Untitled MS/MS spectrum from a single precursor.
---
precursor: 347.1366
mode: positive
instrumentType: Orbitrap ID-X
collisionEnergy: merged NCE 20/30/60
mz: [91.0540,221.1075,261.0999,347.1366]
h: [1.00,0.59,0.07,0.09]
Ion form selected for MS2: [M+Na]+. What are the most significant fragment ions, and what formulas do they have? 261.0999 C15H14N2NaO+; 221.1075 C15H13N2+; 91.0540 C7H7+. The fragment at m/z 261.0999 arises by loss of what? C4H6O2. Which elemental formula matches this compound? C19H20N2O3. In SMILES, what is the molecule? CC(C)(OCc1nn(Cc2ccccc2)c2ccccc12)C(=O)O. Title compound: Bindarit.
